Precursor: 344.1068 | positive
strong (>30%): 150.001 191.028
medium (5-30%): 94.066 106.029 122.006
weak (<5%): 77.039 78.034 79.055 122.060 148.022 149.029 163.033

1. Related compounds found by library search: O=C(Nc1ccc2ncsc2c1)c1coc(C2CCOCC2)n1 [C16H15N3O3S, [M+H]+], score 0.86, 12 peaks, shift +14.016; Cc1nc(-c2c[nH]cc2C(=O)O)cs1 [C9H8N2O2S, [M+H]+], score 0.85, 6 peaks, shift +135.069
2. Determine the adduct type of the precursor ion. [M+H]+
3. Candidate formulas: C17H17N3O3S (+1.3 ppm), C16H19ClFNO4 (+2.5 ppm), C10H11F6N7 (+4.4 ppm); 77 CHNOPSFCl formulas within 10 ppm
4. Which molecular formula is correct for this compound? C17H17N3O3S
5. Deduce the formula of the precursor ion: C17H18N3O3S+
6. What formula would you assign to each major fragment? 191.028 C9H7N2OS+, 122.060 C7H8NO+, 106.029 C6H4NO+, 94.066 C6H8N+, 77.039 C6H5+
7. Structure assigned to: N-(2-methyl-1,3-benzothiazol-6-yl)-2-(oxan-4-yl)-1,3-oxazole-4-carboxamide
8. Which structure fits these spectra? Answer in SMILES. Cc1nc2ccc(NC(=O)c3coc(C4CCOCC4)n3)cc2s1
9. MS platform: Bruker timsTOF Pro 2
10. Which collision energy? 60 eV
11. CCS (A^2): 191.5
